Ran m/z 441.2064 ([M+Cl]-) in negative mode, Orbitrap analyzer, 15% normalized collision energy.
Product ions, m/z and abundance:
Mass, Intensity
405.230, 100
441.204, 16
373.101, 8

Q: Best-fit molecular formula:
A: C24H30N4O2
Q: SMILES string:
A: CCCCN(CCCNc1nc(C(=O)OCC)nc2ccccc12)c1ccccc1
Q: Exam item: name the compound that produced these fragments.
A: ethyl 4-({3-[butyl(phenyl)amino]propyl}amino)quinazoline-2-carboxylate
